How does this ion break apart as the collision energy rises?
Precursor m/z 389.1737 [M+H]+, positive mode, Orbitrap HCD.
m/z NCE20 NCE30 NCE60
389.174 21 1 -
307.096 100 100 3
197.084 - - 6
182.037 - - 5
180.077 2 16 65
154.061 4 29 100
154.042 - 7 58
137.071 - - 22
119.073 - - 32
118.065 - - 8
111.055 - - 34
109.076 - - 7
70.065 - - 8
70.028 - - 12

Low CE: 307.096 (C14H16ClN4O2+) most intense. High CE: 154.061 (C6H8N3O2+) most intense.
{"fragments": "307.096 C14H16ClN4O2+; 180.077 C8H10N3O2+; 154.061 C6H8N3O2+; 154.042 C8H9ClN+; 137.071 C7H9N2O+; 119.073 C8H9N+; 111.055 C5H7N2O+", "formula": "C20H25ClN4O2", "class": "Organoheterocyclic compounds > Diazinanes > Piperazines", "smiles": "C1CN(c2cc(=O)n(C3CCCCC3)c(=O)[nH]2)CCN1c1cccc(Cl)c1"}
